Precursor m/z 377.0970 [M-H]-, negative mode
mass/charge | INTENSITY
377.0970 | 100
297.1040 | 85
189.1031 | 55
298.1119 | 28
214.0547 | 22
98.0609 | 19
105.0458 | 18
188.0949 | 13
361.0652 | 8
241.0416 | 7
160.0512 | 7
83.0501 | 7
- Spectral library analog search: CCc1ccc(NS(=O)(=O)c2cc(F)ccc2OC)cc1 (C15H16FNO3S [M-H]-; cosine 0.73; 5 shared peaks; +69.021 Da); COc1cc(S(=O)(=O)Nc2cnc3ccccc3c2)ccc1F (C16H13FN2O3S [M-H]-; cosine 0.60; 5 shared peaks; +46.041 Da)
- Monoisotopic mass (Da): 378.1050
- Possible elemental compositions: C11H23ClN2O10 (+0.4 ppm), C18H19FN2O4S (-1.8 ppm), C19H20FO5P (+2.7 ppm), C18H25ClF2S2 (-3.0 ppm), C18H17ClF2N4O (-4.3 ppm); 76 CHNOPSFCl formulas within 5 ppm
- What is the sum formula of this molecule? C18H19FN2O4S
- rdbe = 10
- Assigned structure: COc1ccc(F)cc1S(=O)(=O)Nc1ccc(N2CCCCC2=O)cc1
- Which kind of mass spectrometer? Orbitrap ID-X, MSn scans merged into one pseudo-MS2
- Collision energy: merged NCE 20/40/60
